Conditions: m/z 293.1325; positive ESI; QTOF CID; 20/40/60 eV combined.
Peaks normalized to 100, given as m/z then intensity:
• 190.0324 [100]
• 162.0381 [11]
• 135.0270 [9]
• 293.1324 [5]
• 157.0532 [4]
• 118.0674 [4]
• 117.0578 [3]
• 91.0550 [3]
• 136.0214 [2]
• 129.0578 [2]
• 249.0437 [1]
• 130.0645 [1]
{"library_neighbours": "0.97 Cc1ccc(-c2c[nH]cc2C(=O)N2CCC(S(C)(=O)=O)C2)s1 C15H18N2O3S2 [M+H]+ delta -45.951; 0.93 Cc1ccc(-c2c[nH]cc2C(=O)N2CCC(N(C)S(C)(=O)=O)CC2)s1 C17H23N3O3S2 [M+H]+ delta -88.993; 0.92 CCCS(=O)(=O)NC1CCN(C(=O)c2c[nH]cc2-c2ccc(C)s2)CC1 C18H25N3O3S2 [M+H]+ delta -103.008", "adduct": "[M+H]+", "neutral_mass": "292.1245", "candidate_formulas": "C12H21FN2O3S (-1.6 ppm), C15H20N2O2S (+2.3 ppm), C13H25O3PS (-3.4 ppm), C12H19ClF2N4 (-4.8 ppm), C7H16F4N6O2 (-6.4 ppm); 29 CHNOPSFCl formulas within 10 ppm", "formula": "C15H20N2O2S", "fragments": "190.0324 C10H8NOS+, 162.0381 C9H8NS+", "groups": "amide; alcohol; thiophene", "smiles": "N(C(=O)c1c[nH]cc1-c1ccc(C)s1)C(CO)C(C)C"}
